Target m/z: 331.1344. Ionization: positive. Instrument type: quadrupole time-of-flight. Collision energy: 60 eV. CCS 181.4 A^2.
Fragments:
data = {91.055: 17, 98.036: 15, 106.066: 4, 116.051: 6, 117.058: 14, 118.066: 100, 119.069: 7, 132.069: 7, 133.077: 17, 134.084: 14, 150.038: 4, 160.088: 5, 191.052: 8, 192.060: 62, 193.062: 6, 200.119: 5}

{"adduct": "[M+H]+", "formula": "C15H18N6OS", "groups": "thioether, benzene ring", "smiles": "CCCn1c(SCc2nc(=O)[nH][nH]2)nnc1-c1cccc(C)c1", "name": "5-({[5-(3-methylphenyl)-4-propyl-4H-1,2,4-triazol-3-yl]sulfanyl}methyl)-2,3-dihydro-1H-1,2,4-triazol-3-one"}
